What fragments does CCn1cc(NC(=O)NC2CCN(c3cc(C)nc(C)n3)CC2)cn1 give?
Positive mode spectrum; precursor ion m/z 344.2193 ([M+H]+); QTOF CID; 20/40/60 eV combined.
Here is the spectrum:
- Major (30-100%): 233.141, 344.222
- Moderate (5-30%): 136.088, 190.135, 207.161
- Minor (0-5%): 107.061, 109.077, 138.067, 162.103
Collision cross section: 194.3
